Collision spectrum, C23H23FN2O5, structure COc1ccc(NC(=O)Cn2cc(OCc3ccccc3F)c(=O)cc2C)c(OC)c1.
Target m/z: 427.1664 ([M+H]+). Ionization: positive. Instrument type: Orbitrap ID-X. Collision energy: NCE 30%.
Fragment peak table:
>30%:
234.0924
5-30%:
109.0444 166.0495 194.0810 248.1081 427.1665
<5%:
139.0626 153.0779 163.0624 164.0703 178.0862 206.0977 214.0859 271.1003 274.0875 369.1587
